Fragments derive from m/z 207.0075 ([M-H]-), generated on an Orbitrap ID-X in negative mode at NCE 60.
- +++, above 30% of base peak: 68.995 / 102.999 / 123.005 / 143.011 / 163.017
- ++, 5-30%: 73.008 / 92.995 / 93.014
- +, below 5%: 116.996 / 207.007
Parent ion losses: CO2 (carbon dioxide) to 163.017. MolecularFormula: C8H4F4O2. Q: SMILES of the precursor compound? O=C(O)c1ccc(F)cc1C(F)(F)F.
